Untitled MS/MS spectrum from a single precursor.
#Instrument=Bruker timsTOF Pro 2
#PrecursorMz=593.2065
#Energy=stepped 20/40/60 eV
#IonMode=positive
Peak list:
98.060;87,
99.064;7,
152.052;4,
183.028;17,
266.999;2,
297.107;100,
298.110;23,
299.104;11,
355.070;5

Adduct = [2M+H]+
Formula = C14H17FN2O2S
Smiles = CSCc1cc(C(=O)NC2CC(=O)N(C)C2)ccc1F
